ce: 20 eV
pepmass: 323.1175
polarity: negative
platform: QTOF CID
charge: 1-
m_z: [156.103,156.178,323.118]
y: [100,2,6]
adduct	[M-H]-
candidate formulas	C16H21ClN2O3 (+2.2 ppm), C14H17F5N2O (-4.1 ppm), C12H19F3N4OS (+5.0 ppm), C17H16N4O3 (+7.8 ppm), C12H22F5O2P (-9.2 ppm); 49 CHNOPSFCl formulas within 10 ppm
formula	C16H21ClN2O3
fragments	156.103 C8H14NO2-
smiles	O=C(O)CCC1CCCCN1C(=O)NCc1cccc(Cl)c1
